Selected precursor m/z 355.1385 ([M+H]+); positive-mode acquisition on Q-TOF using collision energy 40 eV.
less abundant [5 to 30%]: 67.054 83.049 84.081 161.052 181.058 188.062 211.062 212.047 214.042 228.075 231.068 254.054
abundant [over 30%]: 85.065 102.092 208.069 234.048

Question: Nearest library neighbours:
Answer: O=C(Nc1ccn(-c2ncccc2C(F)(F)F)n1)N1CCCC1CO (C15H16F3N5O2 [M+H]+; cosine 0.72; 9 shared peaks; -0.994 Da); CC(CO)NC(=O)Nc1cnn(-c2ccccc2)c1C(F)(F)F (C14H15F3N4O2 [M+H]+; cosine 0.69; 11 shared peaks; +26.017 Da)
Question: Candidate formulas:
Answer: C11H20F6N4S (-0.2 ppm), C16H17F3N4O2 (+2.4 ppm), C16H26ClF2O2P (-4.2 ppm), C13H26N2O5S2 (+8.2 ppm), C16H29Cl2O2P (+8.5 ppm); 81 CHNOPSFCl formulas within 10 ppm
Question: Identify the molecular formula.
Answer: C16H17F3N4O2
Question: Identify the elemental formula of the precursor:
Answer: C16H18F3N4O2+
Question: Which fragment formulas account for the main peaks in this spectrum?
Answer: 208.069 C10H8F2N3+; 102.092 C5H12NO+; 85.065 C5H9O+
Question: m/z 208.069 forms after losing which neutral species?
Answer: C6H10FNO2
Question: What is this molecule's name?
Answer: 1-[(oxolan-2-yl)methyl]-3-[1-phenyl-5-(trifluoromethyl)-1H-pyrazol-4-yl]urea
Question: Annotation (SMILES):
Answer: O=C(NCC1CCCO1)Nc1cnn(-c2ccccc2)c1C(F)(F)F
